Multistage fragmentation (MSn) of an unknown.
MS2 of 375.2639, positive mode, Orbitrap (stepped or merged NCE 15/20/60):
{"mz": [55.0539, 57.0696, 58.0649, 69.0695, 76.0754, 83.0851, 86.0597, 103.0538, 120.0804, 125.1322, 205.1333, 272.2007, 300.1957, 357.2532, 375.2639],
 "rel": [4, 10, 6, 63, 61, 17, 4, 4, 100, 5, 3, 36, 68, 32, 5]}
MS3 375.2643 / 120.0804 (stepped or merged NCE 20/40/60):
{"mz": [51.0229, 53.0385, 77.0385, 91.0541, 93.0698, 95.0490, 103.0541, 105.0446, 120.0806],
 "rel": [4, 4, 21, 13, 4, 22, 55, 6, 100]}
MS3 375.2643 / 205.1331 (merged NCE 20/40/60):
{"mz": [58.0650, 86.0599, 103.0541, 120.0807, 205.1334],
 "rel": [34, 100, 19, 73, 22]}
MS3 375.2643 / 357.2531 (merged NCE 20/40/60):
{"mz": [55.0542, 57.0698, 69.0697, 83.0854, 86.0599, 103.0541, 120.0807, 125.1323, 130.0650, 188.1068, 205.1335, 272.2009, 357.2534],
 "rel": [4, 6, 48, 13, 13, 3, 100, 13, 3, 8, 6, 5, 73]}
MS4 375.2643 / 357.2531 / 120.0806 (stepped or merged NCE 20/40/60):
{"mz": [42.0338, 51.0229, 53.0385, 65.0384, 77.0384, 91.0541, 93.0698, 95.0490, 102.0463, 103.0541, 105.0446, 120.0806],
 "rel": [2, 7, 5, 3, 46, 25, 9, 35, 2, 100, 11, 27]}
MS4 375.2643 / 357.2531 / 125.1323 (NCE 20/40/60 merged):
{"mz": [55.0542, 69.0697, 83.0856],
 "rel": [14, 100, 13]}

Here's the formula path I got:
C22H35N2O3+, minus C14H25NO3 gives C8H10N+
C22H35N2O3+, minus C10H18O2 gives C12H17N2O+
C22H35N2O3+, minus H2O gives C22H33N2O2+, minus C14H23NO2 gives C8H10N+
C22H35N2O3+, minus H2O gives C22H33N2O2+, minus C13H16N2O2 gives C9H17+
Adduct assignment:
[M+H]+
Which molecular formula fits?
C22H34N2O3
Structural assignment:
O=C(NC(C)CO)C(Cc1ccccc1)NC(=O)C1CCC(C(C)C)CC1
